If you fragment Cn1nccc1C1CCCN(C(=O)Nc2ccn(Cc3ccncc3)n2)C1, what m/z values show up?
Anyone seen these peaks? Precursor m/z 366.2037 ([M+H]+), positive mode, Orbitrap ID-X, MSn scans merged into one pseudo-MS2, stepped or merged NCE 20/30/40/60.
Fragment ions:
{65.0385|0.23 [C5H5+] 70.0651|0.39 [C4H8N+] 92.0495|0.46 [C6H6N+] 95.0603|0.25 [C5H7N2+] 166.1339|0.56 [C9H16N3+] 192.1131|1.00 [C10H14N3O+] 201.0772|0.52 [C10H9N4O+] 366.2031|0.23 [C19H24N7O+]}
